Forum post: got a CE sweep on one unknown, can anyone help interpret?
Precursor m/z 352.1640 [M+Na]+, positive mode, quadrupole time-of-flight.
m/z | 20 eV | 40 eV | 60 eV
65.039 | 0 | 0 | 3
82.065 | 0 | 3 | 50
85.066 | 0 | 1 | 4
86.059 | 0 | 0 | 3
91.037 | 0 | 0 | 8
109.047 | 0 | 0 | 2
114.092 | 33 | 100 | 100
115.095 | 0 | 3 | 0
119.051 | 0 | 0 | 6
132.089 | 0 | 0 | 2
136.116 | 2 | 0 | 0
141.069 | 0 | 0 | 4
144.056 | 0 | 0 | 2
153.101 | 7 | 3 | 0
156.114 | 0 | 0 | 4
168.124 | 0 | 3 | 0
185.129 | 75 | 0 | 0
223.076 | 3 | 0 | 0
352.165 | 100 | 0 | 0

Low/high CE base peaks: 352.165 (C18H23N3NaO3+) / 114.092 (C6H12NO+).
FRAGMENTS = 185.129 C9H17N2O2+; 114.092 C6H12NO+; 82.065 C5H8N+
FORMULA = C18H23N3O3
SMILES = CNC(=O)C1(COC)CCCN1Cc1cc(-c2ccccc2)on1
